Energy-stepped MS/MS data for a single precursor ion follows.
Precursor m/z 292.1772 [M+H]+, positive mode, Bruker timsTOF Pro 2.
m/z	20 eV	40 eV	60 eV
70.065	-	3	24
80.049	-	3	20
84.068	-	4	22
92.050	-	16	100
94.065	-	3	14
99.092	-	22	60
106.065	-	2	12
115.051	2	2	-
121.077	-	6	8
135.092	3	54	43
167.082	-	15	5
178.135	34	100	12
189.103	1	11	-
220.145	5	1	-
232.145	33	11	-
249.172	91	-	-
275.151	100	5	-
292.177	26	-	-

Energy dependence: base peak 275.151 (C14H19N4O2+) at low CE -> 92.050 (C6H6N+) at high CE.
Question: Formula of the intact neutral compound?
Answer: C14H21N5O2
Question: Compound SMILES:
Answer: NC(=O)NCCC(=O)N1CCN(Cc2ccccn2)CC1
